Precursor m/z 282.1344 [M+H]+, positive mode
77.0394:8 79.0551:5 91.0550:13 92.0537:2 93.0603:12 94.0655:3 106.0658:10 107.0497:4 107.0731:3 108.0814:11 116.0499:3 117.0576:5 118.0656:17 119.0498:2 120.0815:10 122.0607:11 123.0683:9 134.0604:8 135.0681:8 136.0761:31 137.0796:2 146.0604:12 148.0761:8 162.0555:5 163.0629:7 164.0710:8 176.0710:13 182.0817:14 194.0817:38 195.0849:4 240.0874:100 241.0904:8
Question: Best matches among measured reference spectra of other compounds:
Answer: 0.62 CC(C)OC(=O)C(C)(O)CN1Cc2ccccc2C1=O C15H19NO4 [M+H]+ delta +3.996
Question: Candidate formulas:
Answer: C15H23NS2 (-0.2 ppm), C14H19NO5 (+2.8 ppm), C12H21F2NO2S (+3.6 ppm), C14H20ClN3O (-8.4 ppm); 16 CHNOPSFCl formulas within 10 ppm
Question: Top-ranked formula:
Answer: C14H19NO5
Question: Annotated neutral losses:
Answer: C3H6 (propene) to 240.0874
Question: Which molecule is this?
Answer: 2-{3-methyl-4-[2-(propan-2-yloxy)acetamido]phenoxy}acetic acid
Question: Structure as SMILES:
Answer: Cc1cc(OCC(=O)O)ccc1NC(=O)COC(C)C
Question: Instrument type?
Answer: Bruker timsTOF Pro 2
Question: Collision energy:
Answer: 20/40/60 eV combined
Question: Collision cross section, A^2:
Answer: 171.2
